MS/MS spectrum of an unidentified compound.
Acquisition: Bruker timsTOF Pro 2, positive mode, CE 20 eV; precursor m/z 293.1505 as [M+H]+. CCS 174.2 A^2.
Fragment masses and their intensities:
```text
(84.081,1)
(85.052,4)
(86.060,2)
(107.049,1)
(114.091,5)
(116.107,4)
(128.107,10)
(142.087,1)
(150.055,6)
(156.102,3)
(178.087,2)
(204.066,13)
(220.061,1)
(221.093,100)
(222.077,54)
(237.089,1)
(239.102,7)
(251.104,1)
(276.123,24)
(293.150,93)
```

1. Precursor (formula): C15H21N2O4+
2. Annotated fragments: 276.123 C15H18NO4+, 239.102 C11H15N2O4+, 222.077 C11H12NO4+, 221.093 C11H13N2O3+, 204.066 C11H10NO3+, 150.055 C8H8NO2+, 128.107 C7H14NO+, 114.091 C6H12NO+
3. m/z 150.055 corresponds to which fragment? C8H8NO2+
4. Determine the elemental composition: C15H20N2O4
5. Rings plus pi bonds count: 7
6. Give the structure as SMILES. CC1CCOCCN1C(=O)COc1ccc(C(N)=O)cc1
